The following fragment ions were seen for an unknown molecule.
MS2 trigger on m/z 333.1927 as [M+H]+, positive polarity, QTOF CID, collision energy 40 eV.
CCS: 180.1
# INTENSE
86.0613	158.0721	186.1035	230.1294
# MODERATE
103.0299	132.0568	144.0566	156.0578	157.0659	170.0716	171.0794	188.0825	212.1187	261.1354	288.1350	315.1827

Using [M+H]+, the arithmetic 333.1927 - 1.0073 gives 332.1854 Da for M.
Within 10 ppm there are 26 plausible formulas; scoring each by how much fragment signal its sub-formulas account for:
C17H24N4O3 +1.8 ppm, 91%
C15H21FN8 -5.7 ppm, 78%
C17H24F4N2 -6.4 ppm, 71%
C13H20N10O +9.8 ppm, 86%
m/z 315.1827 fits C17H23N4O2+ from C17H24N4O3 but has no sub-formula in C13H20N10O.
Most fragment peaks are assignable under C17H24N4O3, so it is kept (+1.8 ppm, RDBE 8).
What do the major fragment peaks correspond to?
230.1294 C13H16N3O+, loss of C4H9NO2
186.1035 C11H12N3+, loss of C6H13NO3
158.0721 C9H8N3+, loss of C8H17NO3
132.0568 C7H6N3+, loss of C10H19NO3
86.0613 C4H8NO+, loss of C13H17N3O2
Output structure CN(C)C(=O)COCC1CN(c2cc(C#N)ccn2)CC(C)(C)O1, formula C17H24N4O3.
